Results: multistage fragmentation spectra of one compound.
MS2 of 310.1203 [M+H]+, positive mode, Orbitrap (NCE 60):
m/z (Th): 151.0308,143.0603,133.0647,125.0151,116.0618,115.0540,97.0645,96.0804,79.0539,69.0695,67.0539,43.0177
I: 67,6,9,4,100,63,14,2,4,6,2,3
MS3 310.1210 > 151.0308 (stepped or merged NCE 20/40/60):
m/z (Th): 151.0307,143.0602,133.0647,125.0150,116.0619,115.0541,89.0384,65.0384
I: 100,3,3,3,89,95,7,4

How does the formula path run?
C16H21ClNO3+ -(C7H13NO3)-> C9H8Cl+
1. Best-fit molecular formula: C16H20ClNO3
2. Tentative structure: O=C(NCC1(O)CCOCC1)C1(c2ccc(Cl)cc2)CC1
